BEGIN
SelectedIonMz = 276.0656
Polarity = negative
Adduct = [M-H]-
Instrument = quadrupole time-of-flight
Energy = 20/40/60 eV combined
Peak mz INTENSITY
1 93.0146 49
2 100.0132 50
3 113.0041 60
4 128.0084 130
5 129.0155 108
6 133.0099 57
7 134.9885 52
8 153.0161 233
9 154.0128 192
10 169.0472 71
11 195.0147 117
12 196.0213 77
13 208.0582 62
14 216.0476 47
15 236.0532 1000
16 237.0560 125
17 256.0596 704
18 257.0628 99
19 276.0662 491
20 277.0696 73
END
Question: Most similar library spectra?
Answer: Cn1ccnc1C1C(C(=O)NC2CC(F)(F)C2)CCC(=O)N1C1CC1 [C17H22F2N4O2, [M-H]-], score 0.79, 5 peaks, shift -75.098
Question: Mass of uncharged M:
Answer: 277.0726
Question: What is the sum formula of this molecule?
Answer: C12H11F4NO2
Question: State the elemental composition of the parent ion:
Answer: C12H10F4NO2-
Question: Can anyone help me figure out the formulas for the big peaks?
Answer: 256.0596 C12H9F3NO2-; 236.0532 C12H8F2NO2-; 128.0084 C6H2F2O-
Question: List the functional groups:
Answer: amide; phenol; benzene ring; aryl fluoride
Question: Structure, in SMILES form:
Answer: O=C(c1c(O)cc(F)cc1F)N(CC(F)F)C1CC1
